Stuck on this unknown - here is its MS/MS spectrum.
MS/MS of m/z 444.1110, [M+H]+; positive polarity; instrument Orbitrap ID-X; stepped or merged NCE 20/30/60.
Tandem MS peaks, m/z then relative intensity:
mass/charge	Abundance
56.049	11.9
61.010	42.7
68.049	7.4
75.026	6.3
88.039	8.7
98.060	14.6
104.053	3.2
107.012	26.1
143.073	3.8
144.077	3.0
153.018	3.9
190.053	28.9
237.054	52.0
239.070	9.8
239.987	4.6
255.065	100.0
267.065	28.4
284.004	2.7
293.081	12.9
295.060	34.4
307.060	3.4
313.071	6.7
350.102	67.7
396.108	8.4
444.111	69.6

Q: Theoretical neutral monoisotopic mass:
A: 443.1039
Q: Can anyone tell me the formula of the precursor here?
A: C22H22NO7S+
Q: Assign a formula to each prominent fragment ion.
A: 350.102 C20H16NO5+, 255.065 C15H11O4+, 237.054 C15H9O3+
Q: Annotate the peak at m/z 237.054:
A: C15H9O3+
Q: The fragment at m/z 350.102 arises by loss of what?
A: C2H6O2S
Q: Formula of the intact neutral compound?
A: C22H21NO7S
Q: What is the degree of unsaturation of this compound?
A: 13
Q: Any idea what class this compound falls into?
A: Phenylpropanoids and polyketides > Flavonoids
Q: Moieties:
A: carboxylic acid; amide; phenol; thioether; benzene ring
Q: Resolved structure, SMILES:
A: CSCCC(NC(=O)COc1cc(O)c2c(=O)cc(-c3ccccc3)oc2c1)C(=O)O
